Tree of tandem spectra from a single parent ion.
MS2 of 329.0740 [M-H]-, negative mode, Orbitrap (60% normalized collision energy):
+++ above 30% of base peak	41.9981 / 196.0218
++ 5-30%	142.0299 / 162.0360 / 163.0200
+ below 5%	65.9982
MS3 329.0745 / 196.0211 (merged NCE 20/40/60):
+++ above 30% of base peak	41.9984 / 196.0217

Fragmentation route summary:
C17H11F2N2O3-, minus C8H7NO gives C9H4F2NO2-
FORMULA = C17H12F2N2O3
SMILES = O=C(CN1C(=O)c2ccccc2C(F)(F)C1=O)Nc1ccccc1
